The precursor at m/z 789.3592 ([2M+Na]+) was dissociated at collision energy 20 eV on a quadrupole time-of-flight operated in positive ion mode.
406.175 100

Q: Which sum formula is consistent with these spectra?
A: C21H25N3O4
